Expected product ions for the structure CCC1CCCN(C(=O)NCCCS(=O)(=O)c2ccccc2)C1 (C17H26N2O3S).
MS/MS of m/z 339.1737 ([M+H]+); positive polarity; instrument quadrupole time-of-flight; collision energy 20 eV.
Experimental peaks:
84.081 2 [C5H10N+]; 97.102 2 [C7H13+]; 114.128 30 [C7H16N+]; 140.108 100 [C8H14NO+]; 183.048 4 [C9H11O2S+]; 226.054 6 [C10H12NO3S+]; 339.175 46 [C17H27N2O3S+]
